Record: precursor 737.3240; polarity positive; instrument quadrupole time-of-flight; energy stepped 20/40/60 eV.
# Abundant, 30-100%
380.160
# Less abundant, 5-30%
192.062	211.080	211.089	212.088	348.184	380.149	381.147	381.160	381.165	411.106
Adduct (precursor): [2M+Na]+. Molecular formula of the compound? C19H23N3O4. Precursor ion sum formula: C38H46N6NaO8+. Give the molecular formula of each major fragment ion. 192.062 C8H11NNaO3+. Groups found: carboxylic acid; nitrile; urea; benzene ring; morpholine. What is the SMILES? c1ccc(C#N)cc1C1CN(C(=O)NC2CCC(C(=O)O)CC2)CCO1.
